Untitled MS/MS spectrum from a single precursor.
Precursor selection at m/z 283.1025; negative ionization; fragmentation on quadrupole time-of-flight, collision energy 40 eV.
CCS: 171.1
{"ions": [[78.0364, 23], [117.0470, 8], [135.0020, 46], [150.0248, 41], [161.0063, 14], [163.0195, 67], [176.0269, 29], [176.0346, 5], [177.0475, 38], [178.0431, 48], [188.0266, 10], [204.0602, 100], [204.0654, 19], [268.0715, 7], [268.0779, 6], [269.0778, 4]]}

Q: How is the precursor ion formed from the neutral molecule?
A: [M-H]-
Q: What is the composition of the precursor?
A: C15H15N4S-
Q: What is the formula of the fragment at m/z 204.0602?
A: C10H10N3S-
Q: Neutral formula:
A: C15H16N4S
Q: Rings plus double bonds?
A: 10
Q: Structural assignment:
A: CCc1cc2c(NC(C)c3cccnc3)ncnc2s1
Q: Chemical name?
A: 6-ethyl-N-[1-(pyridin-3-yl)ethyl]thieno[2,3-d]pyrimidin-4-amine
